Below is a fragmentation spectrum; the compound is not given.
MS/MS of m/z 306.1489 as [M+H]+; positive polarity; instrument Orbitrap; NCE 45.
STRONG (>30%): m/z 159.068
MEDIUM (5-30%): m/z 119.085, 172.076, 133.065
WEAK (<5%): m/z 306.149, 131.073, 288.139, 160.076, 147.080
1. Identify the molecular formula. C20H19NO2
2. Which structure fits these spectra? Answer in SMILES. Cc1ccc2cccc(OCC(=O)c3ccc(C)c(C)c3)c2n1
3. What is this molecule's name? 1-(3,4-dimethylphenyl)-2-[(2-methyl-8-quinolinyl)oxy]ethanone
